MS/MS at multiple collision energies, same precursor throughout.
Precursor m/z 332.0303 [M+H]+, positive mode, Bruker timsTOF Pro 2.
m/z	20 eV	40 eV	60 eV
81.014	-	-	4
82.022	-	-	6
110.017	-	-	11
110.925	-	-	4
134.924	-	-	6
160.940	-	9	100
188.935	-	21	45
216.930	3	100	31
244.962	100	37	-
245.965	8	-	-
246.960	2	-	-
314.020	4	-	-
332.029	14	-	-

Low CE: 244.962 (C9H7BrFO2+) most intense. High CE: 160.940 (C5H3BrF+) most intense.
{"fragments": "244.962 C9H7BrFO2+; 216.930 C7H3BrFO2+; 188.935 C6H3BrFO+; 160.940 C5H3BrF+", "formula": "C13H15BrFNO3", "name": "6-bromo-3-ethoxy-2-fluoro-N-[(1s,3s)-3-hydroxycyclobutyl]benzamide", "smiles": "CCOc1ccc(Br)c(C(=O)NC2CC(O)C2)c1F"}
